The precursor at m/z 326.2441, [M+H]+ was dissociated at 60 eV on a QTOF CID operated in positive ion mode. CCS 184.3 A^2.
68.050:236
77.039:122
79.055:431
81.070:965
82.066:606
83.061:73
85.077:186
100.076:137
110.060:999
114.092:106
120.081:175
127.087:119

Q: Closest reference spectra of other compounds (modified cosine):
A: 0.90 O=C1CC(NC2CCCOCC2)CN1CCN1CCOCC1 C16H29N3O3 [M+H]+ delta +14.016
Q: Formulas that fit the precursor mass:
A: C17H31N3O3 (+0.9 ppm), C15H33F2N3S (+1.5 ppm), C14H32FN3O4 (-2.6 ppm), C12H32ClN7O (+3.5 ppm); 12 CHNOPSFCl formulas within 10 ppm
Q: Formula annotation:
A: C17H31N3O3
Q: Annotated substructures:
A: lactam; methoxy; secondary amine; tertiary amine; morpholine
Q: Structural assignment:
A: COC1CCC(NC2CC(=O)N(CCN3CCOCC3)C2)CC1
